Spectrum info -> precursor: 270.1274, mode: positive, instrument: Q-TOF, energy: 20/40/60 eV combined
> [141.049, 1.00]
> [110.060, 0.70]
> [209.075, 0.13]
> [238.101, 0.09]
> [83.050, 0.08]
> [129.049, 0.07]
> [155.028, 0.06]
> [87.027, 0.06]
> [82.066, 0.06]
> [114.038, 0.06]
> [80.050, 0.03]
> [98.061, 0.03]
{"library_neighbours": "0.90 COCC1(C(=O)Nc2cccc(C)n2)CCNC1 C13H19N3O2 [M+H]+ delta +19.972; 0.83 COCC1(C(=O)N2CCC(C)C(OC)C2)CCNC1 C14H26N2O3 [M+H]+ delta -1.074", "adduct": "[M+H]+", "formula": "C12H19N3O2S", "groups": "amide; methoxy; secondary amine; piperidine; thiazole", "smiles": "COC1(C(=O)Nc2nc(C)c(C)s2)CCNCC1"}
